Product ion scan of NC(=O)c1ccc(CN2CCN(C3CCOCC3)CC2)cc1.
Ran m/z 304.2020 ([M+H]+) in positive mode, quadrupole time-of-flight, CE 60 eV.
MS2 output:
above 30% of base peak | 106.066 [C7H8N+]
5-30% | 134.060 [C8H8NO+]; 84.082 [C5H10N+]; 79.055 [C6H7+]; 77.040 [C6H5+]
below 5% | 128.108 [C7H14NO+]; 114.092 [C6H12NO+]; 97.077 [C5H9N2+]
